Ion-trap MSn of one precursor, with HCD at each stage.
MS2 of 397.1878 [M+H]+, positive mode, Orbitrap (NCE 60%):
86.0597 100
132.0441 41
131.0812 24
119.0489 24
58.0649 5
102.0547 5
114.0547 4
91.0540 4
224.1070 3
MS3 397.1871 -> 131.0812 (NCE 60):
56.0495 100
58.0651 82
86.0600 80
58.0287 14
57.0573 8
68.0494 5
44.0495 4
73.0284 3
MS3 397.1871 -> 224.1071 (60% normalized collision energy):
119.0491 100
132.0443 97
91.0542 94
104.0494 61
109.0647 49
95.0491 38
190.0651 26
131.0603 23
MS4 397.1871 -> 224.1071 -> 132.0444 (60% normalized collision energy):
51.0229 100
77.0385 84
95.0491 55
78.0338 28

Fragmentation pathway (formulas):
C21H25N4O4+ -(C16H14N2O2)-> C5H11N2O2+
C21H25N4O4+ -(C6H11N3O3)-> C15H14NO+ -(C7H8)-> C8H6NO+
formula	C21H24N4O4
smiles	Cc1ccc(C(=O)Nc2cccc(CNC(=O)N3CCOC(C(N)=O)C3)c2)cc1
